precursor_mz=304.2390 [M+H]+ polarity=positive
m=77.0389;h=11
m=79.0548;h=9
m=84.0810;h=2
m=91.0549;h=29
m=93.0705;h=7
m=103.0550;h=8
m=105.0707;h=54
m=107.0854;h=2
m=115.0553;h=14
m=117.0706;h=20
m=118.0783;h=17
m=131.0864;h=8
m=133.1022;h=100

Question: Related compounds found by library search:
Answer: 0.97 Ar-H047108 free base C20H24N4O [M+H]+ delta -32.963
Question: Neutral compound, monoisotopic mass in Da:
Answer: 303.2311
Question: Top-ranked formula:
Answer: C18H29N3O
Question: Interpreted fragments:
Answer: 133.1022 C10H13+; 118.0783 C9H10+; 117.0706 C9H9+; 115.0553 C9H7+; 105.0707 C8H9+; 91.0549 C7H7+; 79.0548 C6H7+; 77.0389 C6H5+
Question: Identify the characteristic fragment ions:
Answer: 91.0549 = benzyl/tropylium; 77.0389 = phenyl
Question: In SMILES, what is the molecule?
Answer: Cc1cc(C)c(CNC(=O)N2CCC(CN(C)C)C2)c(C)c1
Question: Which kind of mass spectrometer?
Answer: Bruker timsTOF Pro 2
Question: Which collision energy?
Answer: 60 eV
Question: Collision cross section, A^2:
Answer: 171.8
